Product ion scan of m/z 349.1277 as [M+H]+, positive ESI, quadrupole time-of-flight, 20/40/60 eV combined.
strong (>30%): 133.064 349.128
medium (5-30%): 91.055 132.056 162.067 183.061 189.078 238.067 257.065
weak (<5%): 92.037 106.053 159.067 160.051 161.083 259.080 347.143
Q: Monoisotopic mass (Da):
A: 348.1198
Q: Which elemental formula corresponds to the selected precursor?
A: C17H16F3N4O+
Q: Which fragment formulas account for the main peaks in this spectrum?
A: 257.065 C10H8F3N4O+; 189.078 C9H9N4O+; 162.067 C8H8N3O+; 160.051 C8H6N3O+; 133.064 C9H9O+
Q: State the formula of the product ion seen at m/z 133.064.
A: C9H9O+
Q: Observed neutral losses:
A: C7H8 (toluene) to 257.065
Q: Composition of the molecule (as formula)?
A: C17H15F3N4O
Q: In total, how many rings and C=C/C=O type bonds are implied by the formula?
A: 11
Q: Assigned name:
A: N-benzyl-3-methyl-N-(2,2,2-trifluoroethyl)-3H-imidazo[4,5-b]pyridine-6-carboxamide
Q: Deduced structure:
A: Cn1cnc2cc(C(=O)N(Cc3ccccc3)CC(F)(F)F)cnc21
